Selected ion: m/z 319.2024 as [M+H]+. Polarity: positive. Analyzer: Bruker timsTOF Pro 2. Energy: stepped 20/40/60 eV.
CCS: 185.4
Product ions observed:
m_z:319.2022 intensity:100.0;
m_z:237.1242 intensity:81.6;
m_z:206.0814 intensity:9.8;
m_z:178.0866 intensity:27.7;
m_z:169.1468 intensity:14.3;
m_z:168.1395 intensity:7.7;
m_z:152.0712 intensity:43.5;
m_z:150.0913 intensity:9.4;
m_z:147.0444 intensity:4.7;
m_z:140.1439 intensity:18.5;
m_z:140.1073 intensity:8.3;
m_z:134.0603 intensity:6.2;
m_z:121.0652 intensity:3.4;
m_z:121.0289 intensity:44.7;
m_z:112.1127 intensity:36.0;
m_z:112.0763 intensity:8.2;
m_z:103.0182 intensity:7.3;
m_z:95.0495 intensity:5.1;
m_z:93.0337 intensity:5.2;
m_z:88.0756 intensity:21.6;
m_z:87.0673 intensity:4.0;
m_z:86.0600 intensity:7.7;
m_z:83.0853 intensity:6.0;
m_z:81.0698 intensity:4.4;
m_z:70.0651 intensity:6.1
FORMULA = C18H26N2O3
SMILES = C1CCC(N(C)C(=O)C(C)Oc2ccc(C(=O)NC)cc2)CC1
